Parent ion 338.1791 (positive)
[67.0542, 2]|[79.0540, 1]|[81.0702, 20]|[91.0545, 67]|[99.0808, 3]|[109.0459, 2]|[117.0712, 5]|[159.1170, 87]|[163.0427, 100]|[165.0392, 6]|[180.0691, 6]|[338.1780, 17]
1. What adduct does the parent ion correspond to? [M+H]+
2. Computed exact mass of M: 337.1712
3. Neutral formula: C18H27NO3S
4. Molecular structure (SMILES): O=S(=O)(CC1CCOCC1)NC1CCCC1Cc1ccccc1
5. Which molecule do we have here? N-(2-benzylcyclopentyl)-1-(oxan-4-yl)methanesulfonamide
6. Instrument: Bruker timsTOF Pro 2
7. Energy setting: 20 eV
8. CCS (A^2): 173.0
